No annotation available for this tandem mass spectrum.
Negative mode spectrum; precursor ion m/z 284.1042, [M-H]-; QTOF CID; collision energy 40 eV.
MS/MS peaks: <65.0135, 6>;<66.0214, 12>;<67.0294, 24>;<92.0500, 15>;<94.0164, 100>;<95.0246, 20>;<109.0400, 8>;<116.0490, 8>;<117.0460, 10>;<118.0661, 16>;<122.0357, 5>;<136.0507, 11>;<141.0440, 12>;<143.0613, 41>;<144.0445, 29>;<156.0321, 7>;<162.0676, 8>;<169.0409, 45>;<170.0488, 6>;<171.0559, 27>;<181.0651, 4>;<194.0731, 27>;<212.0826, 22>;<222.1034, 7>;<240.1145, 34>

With [M-H]- as the ion type, we get M = 284.1042 + 1.0073 = 285.1115.
Neutral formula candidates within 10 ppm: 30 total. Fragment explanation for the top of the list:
C15H15N3O3 +0.5 ppm, 100%
C12H16FN3O4 -3.5 ppm, 91%
C9H16N7O2P +4.1 ppm, 99%
C8H12FN9O2 +5.9 ppm, 92%
Parsimony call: C15H15N3O3 (+0.5 ppm, RDBE 10) beats C9H16N7O2P, which covers the fragments equally but needs more heteroatom kinds.
Taking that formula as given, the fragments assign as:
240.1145 C14H14N3O-, loss of carbon dioxide (CO2)
212.0826 C12H10N3O-, loss of C3H4O2
194.0731 C12H8N3-, loss of C3H6O3
171.0559 C10H7N2O-, loss of C5H7NO2
169.0409 C10H5N2O-, loss of C5H9NO2
143.0613 C9H7N2-, loss of C6H7NO3
95.0246 C4H3N2O-, loss of C11H11NO2
94.0164 C4H2N2O-, loss of C11H12NO2
67.0294 C3H3N2-, loss of C12H11NO3
Substructures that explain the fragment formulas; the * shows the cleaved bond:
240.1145 *C1CCCN1C(=O)c1cncn1-c1ccccc1
212.0826 *CCN(*)C(=O)c1cncn1-c1ccccc1
171.0559 *C(=O)c1cncn1-c1ccccc1
169.0409 *C(=O)c1cncn1-c1ccccc1
Formula C15H15N3O3 - structure O=C(O)C1CCCN1C(=O)c1cncn1-c1ccccc1.
